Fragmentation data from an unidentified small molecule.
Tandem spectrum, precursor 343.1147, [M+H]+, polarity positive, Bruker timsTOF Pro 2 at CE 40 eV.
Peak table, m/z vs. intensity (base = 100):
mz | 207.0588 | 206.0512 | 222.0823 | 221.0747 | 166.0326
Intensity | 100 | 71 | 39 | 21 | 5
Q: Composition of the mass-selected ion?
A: C15H23N2O3S2+
Q: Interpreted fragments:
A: 222.0823 C11H14N2OS+, 221.0747 C11H13N2OS+, 207.0588 C10H11N2OS+, 206.0512 C10H10N2OS+
Q: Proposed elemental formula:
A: C15H22N2O3S2
Q: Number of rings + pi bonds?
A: 6
Q: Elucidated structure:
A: CCCCS(=O)(=O)Cc1nc2sc(C(C)(C)C)cc2c(=O)[nH]1
Q: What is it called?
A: 2-[(butane-1-sulfonyl)methyl]-6-tert-butyl-3H,4H-thieno[2,3-d]pyrimidin-4-one
